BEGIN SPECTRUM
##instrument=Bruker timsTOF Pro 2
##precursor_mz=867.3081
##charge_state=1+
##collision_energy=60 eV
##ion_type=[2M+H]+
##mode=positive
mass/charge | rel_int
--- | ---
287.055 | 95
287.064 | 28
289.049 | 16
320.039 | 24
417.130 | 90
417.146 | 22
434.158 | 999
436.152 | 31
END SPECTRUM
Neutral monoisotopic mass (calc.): 433.1494. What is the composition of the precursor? C42H55N6O6S4+. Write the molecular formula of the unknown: C21H27N3O3S2. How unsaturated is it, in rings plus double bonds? 10. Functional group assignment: amide, secondary amine, sulfonamide, benzene ring, piperidine, thiophene. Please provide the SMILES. CC1Cc2ccccc2CN1S(=O)(=O)c1ccsc1C(=O)NCC1CCCCN1.
